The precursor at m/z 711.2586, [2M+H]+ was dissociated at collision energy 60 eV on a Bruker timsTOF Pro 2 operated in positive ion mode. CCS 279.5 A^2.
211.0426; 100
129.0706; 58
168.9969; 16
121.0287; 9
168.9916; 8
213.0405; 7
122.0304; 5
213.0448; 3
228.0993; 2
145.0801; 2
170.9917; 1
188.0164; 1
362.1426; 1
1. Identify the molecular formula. C20H21NO3S
2. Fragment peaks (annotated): 211.0426 C10H11O3S+, 168.9969 C7H5O3S+, 129.0706 C10H9+
3. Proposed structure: c1cccc2c1CC1C(NC(=O)c3ccc(S(=O)(=O)C(C)C)cc3)C21
4. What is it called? rac-N-[(1R,1aS,6aS)-1H,1aH,6H,6aH-cyclopropa[a]inden-1-yl]-4-(propane-2-sulfonyl)benzamide
